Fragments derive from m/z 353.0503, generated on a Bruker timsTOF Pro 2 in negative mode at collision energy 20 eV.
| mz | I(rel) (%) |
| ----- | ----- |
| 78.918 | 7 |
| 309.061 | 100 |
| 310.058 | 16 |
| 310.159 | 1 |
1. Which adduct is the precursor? [M-H]-
2. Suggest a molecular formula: C15H19BrN2O3
3. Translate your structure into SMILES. CC(=O)NC1CCCN(C(C(=O)O)c2cccc(Br)c2)C1
